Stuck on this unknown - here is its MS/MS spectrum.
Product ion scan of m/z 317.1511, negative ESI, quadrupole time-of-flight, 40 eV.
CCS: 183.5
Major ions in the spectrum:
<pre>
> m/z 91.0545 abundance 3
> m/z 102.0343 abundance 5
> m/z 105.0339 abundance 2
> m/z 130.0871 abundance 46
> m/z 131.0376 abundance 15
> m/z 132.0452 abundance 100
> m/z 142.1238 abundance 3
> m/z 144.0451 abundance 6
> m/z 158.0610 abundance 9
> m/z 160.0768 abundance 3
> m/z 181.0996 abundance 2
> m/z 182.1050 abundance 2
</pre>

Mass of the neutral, [M-H]- basis: 317.1511 + 1.0073 = 318.1584 Da
Accurate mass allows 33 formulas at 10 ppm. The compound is C17H22N2O4 (+1.3 ppm, 8 rings plus double bonds).
Top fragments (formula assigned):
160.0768 C10H10NO-, loss of C7H11NO3
158.0610 C10H8NO-, loss of C7H13NO3
144.0451 C9H6NO-, loss of C8H15NO3
142.1238 C8H16NO-, loss of C9H5NO3
132.0452 C8H6NO-, loss of C9H15NO3
131.0376 C8H5NO-, loss of C9H16NO3
130.0871 C6H12NO2-, loss of C11H9NO2
102.0343 C7H4N-, loss of C10H17NO4
91.0545 C7H7-, loss of C10H14N2O4
For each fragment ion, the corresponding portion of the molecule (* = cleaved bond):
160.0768 *C(C)N1Cc2ccccc2C1=O
158.0610 *C(C)N1Cc2ccccc2C1=O
144.0451 *C(*)N1Cc2ccccc2C1=O
142.1238 *C(CC(C)C)NC(=O)C(*)C
Pretty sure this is (2S)-4-methyl-2-[(2S)-2-(1-oxo-2,3-dihydro-1H-isoindol-2-yl)propanamido]pentanoic acid, C17H22N2O4, SMILES CC(C)CC(NC(=O)C(C)N1Cc2ccccc2C1=O)C(=O)O.
